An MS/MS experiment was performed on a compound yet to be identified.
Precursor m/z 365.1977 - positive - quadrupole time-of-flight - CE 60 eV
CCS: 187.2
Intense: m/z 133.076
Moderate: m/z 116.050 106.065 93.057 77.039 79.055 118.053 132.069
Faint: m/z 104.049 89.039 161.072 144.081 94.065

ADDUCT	[M+H]+
FORMULA	C21H24N4O2
SMILES	O=C(c1ccc2c(n1)CNCC2)N1CCC(C(=O)Nc2ccccc2)CC1
